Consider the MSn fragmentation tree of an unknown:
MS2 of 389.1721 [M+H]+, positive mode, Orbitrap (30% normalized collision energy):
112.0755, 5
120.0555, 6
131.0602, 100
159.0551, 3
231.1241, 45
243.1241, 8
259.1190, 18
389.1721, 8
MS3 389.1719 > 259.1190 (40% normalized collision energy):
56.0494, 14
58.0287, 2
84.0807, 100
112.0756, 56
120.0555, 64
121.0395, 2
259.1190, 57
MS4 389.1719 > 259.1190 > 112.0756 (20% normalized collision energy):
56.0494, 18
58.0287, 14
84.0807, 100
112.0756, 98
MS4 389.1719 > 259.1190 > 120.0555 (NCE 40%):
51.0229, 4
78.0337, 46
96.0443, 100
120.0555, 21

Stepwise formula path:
C21H21N6O2+ -(C8H6N2)-> C13H15N4O2+ -(C7H5N3O)-> C6H10NO+
C21H21N6O2+ -(C8H6N2)-> C13H15N4O2+ -(C7H9NO2)-> C6H6N3+
- Which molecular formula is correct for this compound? C21H20N6O2
- Structural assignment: O=C(Cn1ncc2ccccc21)N1CCC(c2nc(-c3ccccn3)no2)CC1
